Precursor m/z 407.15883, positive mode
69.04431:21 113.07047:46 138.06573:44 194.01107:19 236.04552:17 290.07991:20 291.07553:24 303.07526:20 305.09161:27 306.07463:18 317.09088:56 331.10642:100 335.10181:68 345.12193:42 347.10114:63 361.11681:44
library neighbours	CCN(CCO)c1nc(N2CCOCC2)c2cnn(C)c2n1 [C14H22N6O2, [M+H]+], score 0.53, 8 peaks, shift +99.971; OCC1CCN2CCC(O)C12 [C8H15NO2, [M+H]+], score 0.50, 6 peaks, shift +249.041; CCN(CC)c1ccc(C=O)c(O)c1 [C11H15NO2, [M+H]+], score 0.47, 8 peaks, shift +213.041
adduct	[M+H]+
formula	C18H23ClN6O3
precursor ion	C18H24ClN6O3+
smiles	N1(c2nc(Nc3cc(Cl)ccc3OC)nc(N3CCOCC3)n2)CCOCC1
instrument	Orbitrap ID-X
collision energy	60% (normalized)
